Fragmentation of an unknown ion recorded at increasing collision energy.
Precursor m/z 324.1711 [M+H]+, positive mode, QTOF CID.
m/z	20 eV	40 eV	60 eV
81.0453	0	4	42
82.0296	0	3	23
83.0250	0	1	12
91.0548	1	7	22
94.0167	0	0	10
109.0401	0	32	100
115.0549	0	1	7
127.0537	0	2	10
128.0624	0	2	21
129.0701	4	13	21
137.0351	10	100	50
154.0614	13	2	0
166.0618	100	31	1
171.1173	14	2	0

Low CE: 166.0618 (C7H8N3O2+) most intense. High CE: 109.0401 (C5H5N2O+) most intense.
Fragments: 171.1173 C13H15+; 166.0618 C7H8N3O2+; 154.0614 C6H8N3O2+; 137.0351 C6H5N2O2+; 129.0701 C10H9+; 128.0624 C10H8+; 109.0401 C5H5N2O+; 91.0548 C7H7+
Formula: C19H21N3O2
Smiles: COc1ccc(C(=O)N2CC3(CCCC3)C2c2ccccc2)nn1
Name: 2-(6-methoxypyridazine-3-carbonyl)-1-phenyl-2-azaspiro[3.4]octane
